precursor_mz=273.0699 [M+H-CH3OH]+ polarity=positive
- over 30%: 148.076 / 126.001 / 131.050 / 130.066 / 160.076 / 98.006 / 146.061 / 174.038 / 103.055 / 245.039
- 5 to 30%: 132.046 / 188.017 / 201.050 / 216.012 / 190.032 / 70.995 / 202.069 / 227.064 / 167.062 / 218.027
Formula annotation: C15H16N2O3S. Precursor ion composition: C14H13N2O2S+. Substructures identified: amide; phenol; methoxy; benzene ring; thiazole. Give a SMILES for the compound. COCc1ncsc1C(=O)N1CCCc2cccc(O)c21. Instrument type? Bruker timsTOF Pro 2. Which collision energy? 40 eV. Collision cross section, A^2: 153.1.
